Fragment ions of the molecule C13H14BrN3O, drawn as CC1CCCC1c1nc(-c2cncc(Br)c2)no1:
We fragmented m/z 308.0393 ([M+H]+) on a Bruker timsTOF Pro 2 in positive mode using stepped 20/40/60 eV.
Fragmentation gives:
strong (>30%): 198.9510 308.0404
medium (5-30%): 120.0324 182.9559
weak (<5%): 92.0373 104.0371 156.9527 197.9668
